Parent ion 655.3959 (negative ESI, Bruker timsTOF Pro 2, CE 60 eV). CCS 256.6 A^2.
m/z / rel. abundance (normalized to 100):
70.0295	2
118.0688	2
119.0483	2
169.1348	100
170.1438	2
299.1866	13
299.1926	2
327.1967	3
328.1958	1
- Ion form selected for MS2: [2M-H]-
- Proposed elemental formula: C17H24N6O
- What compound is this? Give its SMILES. CC(C(=O)NCc1ccc(-c2nnn[nH]2)cc1)N1CCCCCC1
- Structure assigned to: 2-(azepan-1-yl)-N-{[4-(1H-1,2,3,4-tetrazol-5-yl)phenyl]methyl}propanamide
